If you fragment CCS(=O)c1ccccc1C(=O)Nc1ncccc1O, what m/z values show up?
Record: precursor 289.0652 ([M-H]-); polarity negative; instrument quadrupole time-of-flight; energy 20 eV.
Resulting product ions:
289.0646 = 7 [C14H13N2O3S-], 261.0334 = 23 [C12H9N2O3S-], 260.0260 = 34 [C12H8N2O3S-], 243.0231 = 100 [C12H7N2O2S-], 211.0507 = 28 [C12H7N2O2-], 153.0021 = 4 [C7H5O2S-], 109.0404 = 31 [C5H5N2O-], 108.0326 = 12 [C5H4N2O-]
CCS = 161.3
